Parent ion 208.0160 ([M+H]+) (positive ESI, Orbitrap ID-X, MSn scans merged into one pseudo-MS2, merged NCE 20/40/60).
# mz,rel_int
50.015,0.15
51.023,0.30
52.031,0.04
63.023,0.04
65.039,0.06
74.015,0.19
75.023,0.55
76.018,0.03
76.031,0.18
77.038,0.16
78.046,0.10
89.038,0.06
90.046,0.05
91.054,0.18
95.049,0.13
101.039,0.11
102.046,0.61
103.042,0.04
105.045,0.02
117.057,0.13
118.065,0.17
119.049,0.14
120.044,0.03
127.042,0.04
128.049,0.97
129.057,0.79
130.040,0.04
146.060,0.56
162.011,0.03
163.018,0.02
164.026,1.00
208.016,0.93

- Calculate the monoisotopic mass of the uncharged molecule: 207.0087
- Neutral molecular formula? C10H6ClNO2
- What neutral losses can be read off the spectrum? CO2 (carbon dioxide) to 164.026
- Proposed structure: O=C(O)c1ccc2ncccc2c1Cl
- Any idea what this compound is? 5-Chloroquinoline-6-carboxylic acid
